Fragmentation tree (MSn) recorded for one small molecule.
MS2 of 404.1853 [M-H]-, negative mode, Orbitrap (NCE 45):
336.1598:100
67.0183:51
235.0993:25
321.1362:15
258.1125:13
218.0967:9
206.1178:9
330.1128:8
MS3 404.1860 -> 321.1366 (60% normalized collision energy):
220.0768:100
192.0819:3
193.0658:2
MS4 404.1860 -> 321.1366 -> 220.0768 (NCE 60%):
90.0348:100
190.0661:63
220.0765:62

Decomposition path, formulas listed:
C25H26NO4- -(C5H7O)-> C20H19NO3- -(C5H9O2)-> C15H10NO-
- Elemental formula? C25H27NO4
- Suggested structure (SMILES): C1(=O)CC(c2ccccc2)CC2=C1C(c1ccco1)C(C(=O)OCCCC)=C(C)N2
- Assigned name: butyl 4-(furan-2-yl)-2-methyl-5-oxo-7-phenyl-1,4,5,6,7,8-hexahydroquinoline-3-carboxylate
